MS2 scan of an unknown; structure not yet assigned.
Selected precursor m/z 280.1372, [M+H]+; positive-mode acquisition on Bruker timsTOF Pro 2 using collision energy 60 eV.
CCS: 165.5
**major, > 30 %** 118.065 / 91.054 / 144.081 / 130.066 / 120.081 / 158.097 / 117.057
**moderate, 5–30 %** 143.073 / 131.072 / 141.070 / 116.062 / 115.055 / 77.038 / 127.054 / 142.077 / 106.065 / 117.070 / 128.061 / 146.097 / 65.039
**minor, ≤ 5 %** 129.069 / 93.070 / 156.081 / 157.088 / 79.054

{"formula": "C15H21NO2S", "smiles": "CS(=O)(=O)Cc1ccccc1NCC1CC2CC2C1", "name": "N-({bicyclo[3.1.0]hexan-3-yl}methyl)-2-(methanesulfonylmethyl)aniline"}
